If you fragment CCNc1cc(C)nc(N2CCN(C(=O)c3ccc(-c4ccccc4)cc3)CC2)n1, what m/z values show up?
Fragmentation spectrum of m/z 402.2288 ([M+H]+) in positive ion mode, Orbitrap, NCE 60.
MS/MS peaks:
(181.064, 1000) (153.069, 327) (152.062, 78) (171.080, 33)
